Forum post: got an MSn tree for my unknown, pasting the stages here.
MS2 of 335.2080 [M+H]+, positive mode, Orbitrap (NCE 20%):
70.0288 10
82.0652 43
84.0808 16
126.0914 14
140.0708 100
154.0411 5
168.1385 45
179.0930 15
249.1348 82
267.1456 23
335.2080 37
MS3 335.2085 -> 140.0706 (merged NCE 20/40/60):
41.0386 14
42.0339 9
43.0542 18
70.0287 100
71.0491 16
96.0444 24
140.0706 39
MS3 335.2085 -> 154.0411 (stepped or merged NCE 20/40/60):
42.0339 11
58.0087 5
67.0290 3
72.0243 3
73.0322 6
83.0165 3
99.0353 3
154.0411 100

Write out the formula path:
C17H27N4O3+ -(C10H17N3O)-> C7H10NO2+
Candidate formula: C17H26N4O3
Candidate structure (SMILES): O=C(c1cn(C2CCC2O)nn1)N1CCC(OC2CCCC2)CC1
